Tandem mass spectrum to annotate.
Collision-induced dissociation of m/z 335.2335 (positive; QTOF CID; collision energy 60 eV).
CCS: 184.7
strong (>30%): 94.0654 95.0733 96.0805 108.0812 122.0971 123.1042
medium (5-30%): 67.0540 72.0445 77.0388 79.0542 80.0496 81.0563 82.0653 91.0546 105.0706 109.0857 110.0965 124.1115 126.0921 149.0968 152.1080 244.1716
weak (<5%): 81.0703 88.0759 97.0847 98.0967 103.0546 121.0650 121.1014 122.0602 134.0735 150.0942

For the [M+H]+ case the neutral comes to 335.2335 - 1.0073 = 334.2262 Da.
Mass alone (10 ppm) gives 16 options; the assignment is C19H30N2O3, error +1.7 ppm, RDBE 6.
Fragment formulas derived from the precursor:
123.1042 C8H13N+, loss of C11H18NO3
122.0971 C8H12N+, loss of C11H19NO3
108.0812 C7H10N+, loss of C12H21NO3
105.0706 C8H9+, loss of C11H22N2O3
95.0733 C6H9N+, loss of C13H22NO3
94.0654 C6H8N+, loss of C13H23NO3
82.0653 C5H8N+, loss of C14H23NO3
80.0496 C5H6N+, loss of C14H25NO3
72.0445 C3H6NO+, loss of C16H25NO2
These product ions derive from Cc1ccc(C)c(OCCN2CCCC(O)(CC(=O)N(C)C)C2)c1, molecular formula C19H30N2O3.
